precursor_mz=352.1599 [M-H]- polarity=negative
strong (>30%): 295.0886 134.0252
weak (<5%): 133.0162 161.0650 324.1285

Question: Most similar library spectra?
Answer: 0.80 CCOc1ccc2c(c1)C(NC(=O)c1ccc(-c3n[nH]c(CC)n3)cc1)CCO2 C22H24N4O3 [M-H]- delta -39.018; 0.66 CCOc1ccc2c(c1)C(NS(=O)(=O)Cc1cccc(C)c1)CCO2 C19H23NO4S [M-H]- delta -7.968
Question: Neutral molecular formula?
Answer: C18H27NO4S
Question: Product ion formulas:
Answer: 295.0886 C14H17NO4S-; 161.0650 C7H13O2S-
Question: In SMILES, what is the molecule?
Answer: CCOc1ccc2c(c1)C(NS(=O)(=O)CC1CCCCC1)CCO2
Question: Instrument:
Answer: Bruker timsTOF Pro 2
Question: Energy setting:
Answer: 40 eV
Question: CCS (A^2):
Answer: 258.1
